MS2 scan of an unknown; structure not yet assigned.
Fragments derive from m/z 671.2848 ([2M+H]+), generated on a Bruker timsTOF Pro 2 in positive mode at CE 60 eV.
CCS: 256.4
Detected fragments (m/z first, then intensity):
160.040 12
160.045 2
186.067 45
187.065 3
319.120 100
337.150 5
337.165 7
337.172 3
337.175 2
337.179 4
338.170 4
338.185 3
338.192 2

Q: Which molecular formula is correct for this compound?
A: C18H17N5O2
Q: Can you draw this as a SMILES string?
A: O=C(N)c1c(C)cccc1NC(=O)c1ccc(-c2ncn(C)n2)cc1
